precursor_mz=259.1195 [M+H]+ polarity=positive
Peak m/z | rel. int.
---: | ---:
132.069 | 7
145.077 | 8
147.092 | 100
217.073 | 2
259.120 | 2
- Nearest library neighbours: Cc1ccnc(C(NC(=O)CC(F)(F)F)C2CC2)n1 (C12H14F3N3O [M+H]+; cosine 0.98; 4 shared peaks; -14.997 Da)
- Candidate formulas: C13H14N4O2 (+2.1 ppm), C9H19FO7 (+2.9 ppm), C8H15ClN8 (+5.4 ppm), C12H18O6 (+7.3 ppm), C6H19FN6S2 (+9.9 ppm); 17 CHNOPSFCl formulas within 10 ppm
- Predicted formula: C13H14N4O2
- how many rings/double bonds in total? 9
- 2D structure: Cc1ccnc(C(NC(=O)c2ccon2)C2CC2)n1
- What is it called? N-[cyclopropyl(4-methylpyrimidin-2-yl)methyl]-1,2-oxazole-3-carboxamide
- Instrument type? Bruker timsTOF Pro 2
- Energy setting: 20 eV
- Collision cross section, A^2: 158.2
